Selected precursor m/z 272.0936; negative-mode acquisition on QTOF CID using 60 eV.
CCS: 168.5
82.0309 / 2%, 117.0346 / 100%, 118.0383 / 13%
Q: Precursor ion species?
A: [M-H]-
Q: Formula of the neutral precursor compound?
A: C15H15NO4
Q: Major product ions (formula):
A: 117.0346 C8H5O-
Q: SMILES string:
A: C1CC(NC(=O)c2cc3ccccc3o2)CC1C(=O)O
Q: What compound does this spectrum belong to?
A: 3-(1-benzofuran-2-amido)cyclopentane-1-carboxylic acid
